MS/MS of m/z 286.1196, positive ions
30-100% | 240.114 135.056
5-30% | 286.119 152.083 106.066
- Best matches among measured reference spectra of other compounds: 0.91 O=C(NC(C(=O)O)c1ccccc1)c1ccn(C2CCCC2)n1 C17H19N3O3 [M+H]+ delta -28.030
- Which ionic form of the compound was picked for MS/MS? [M+H]+
- Uncharged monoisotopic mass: 285.1113
- Assigned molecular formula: C15H15N3O3
- Unsaturation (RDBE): 10
- Give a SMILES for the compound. O=C(NC(C(=O)O)c1ccccc1)c1n[nH]c2c1CCC2
- MS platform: Bruker timsTOF Pro 2
- Energy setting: 20 eV
- Collision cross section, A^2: 166.2
